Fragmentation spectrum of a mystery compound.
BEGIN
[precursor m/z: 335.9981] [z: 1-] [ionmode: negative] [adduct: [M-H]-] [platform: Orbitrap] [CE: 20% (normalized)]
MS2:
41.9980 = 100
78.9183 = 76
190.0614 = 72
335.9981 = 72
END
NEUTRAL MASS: 337.0062
PRECURSOR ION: C13H11BrN3O3-
FRAGMENTS: 190.0614 C9H8N3O2-, 78.9183 Br-, 41.9980 CNO-
DIAGNOSTIC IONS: 78.9183 = bromide, 41.9980 = cyanate
FORMULA: C13H12BrN3O3
RDBE: 9
GROUPS: amide, pyridine, furan, aryl bromide
SMILES: C(=O)(NCCNC(=O)c1ccc(Br)o1)c1cccnc1
NAME: N-(2-{[(5-bromofuran-2-yl)carbonyl]amino}ethyl)pyridine-3-carboxamide
